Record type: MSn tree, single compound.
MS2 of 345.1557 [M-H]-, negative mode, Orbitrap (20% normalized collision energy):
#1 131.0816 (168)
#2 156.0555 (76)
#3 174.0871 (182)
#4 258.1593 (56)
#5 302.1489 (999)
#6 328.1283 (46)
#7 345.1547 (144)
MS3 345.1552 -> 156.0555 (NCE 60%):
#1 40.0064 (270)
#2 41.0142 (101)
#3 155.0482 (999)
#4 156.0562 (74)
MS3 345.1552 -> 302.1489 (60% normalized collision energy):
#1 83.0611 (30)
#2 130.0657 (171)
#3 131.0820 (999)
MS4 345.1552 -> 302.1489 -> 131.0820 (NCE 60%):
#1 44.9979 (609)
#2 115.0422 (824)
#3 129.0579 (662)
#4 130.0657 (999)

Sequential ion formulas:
C17H21N4O4- -(CHNO)-> C16H20N3O3- -(C11H9NO)-> C5H11N2O2-
Which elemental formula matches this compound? C17H22N4O4. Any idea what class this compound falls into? Carboxylic acids and derivatives / Amino acids, peptides, and analogues. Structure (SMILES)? Cc1cccc2c1ccn2CC(=O)NC(CCCNC(N)=O)C(=O)O.
